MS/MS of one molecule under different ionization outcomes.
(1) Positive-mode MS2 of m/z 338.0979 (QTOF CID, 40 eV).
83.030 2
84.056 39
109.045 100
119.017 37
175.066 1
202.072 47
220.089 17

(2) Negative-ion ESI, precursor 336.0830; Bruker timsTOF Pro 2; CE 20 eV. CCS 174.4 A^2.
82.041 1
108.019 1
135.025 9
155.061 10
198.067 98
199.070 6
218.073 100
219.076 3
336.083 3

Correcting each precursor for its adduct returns 337.0906 from 338.0979 as [M+H]+, 337.0903 from 336.0830 as [M-H]-.
Q: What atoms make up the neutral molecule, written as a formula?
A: C15H16FN3O3S
Q: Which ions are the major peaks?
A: from the [M+H]+ precursor, 220.089 C11H11FN3O+, 119.017 C4H7O2S+, 109.045 C7H6F+, 84.056 C3H6N3+
Q: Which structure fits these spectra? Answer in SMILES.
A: O=C(Cc1ccccc1F)Nc1ccnn1C1CCS(=O)(=O)C1
